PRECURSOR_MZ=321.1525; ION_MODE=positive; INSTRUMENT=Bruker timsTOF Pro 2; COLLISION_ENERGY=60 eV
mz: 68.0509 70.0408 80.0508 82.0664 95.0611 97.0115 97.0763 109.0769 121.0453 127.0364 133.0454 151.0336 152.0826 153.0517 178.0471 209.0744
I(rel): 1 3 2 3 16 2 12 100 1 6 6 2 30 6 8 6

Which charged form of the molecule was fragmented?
[M+H]+
Identify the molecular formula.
C16H18F2N4O
Identified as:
N-[(1,3-dimethyl-1H-pyrazol-5-yl)methyl]-5,8-difluoro-1,2,3,4-tetrahydroisoquinoline-2-carboxamide
Propose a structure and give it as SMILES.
Cc1cc(CNC(=O)N2CCc3c(F)ccc(F)c3C2)n(C)n1
